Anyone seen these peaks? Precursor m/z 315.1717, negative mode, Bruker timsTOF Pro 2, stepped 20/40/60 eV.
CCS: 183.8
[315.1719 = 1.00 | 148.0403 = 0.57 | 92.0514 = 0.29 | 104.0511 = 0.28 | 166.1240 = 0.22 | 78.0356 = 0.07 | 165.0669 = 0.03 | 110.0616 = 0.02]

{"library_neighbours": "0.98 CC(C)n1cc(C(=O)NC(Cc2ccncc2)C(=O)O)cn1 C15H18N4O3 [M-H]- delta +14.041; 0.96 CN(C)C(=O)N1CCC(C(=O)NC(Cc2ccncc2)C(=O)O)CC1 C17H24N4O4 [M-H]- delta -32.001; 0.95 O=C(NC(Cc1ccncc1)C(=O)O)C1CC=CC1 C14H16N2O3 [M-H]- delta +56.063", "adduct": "[M-H]-", "candidate_formulas": "C10H26ClFN6O2 (0.0 ppm), C18H24N2O3 (+0.9 ppm), C16H23F3N2O (+8.6 ppm); 24 CHNOPSFCl formulas within 10 ppm", "formula": "C18H24N2O3", "rdbe": "8", "smiles": "CC(C)=CC1C(C(=O)NC(Cc2ccncc2)C(=O)O)C1(C)C"}
